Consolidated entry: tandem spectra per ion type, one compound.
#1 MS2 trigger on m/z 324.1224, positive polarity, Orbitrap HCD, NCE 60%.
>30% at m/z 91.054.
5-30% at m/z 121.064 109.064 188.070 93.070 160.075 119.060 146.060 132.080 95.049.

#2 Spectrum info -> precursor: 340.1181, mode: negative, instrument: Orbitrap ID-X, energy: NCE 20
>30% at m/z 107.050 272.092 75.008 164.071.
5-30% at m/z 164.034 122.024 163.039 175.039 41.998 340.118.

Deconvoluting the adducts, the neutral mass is 341.1257 from 324.1224 as [M+H-H2O]+, 341.1254 from 340.1181 as [M-H]-.
1. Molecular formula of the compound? C19H19NO5
2. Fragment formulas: from the [M-H]- precursor, 272.092 C15H14NO4-; 164.071 C9H10NO2-; 164.034 C8H6NO3-; 122.024 C6H4NO2-; 107.050 C7H7O-
3. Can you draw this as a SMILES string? c1(OCC(=O)NCC(O)(c2ccoc2)c2ccco2)ccccc1C
